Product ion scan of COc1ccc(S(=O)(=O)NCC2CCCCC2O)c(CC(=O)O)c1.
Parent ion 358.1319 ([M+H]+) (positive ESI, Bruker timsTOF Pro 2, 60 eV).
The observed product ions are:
mz	RA (%)	assignment
201.022	21	C8H9O4S+
164.017	15	C8H6NOS+
155.017	100	C7H7O2S+
146.060	29
139.022	59	C7H7OS+
137.060	21	C8H9O2+
123.998	14	C6H4OS+
121.065	17	C8H9O+
116.050	14
109.065	38	C7H9O+
95.086	93	C7H11+
95.050	18	C6H7O+
93.071	19	C7H9+
91.055	15	C7H7+
79.055	18	C6H7+
77.040	31	C6H5+
CCS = 180.7
